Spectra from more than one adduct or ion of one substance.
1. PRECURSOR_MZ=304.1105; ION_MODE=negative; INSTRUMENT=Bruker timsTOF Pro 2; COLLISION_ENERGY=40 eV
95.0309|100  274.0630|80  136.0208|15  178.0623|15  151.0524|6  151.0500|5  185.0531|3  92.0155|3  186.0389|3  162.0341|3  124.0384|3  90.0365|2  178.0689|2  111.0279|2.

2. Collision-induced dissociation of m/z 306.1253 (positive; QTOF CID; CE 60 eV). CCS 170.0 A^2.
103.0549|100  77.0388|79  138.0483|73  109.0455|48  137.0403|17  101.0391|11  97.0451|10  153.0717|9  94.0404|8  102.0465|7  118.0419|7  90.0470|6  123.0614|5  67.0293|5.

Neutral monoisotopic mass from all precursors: 305.1178 from 304.1105 as [M-H]-, 305.1180 from 306.1253 as [M+H]+.
1. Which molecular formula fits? C15H16FN3O3
2. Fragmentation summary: from the [M+H]+ precursor, 137.0403 C8H6FO+, 109.0455 C7H6F+, 101.0391 C8H5+, 97.0451 C6H6F+, 77.0388 C6H5+
3. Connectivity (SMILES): COC(=O)c1ccc(NC(C)c2cc(F)ccc2OC)nn1
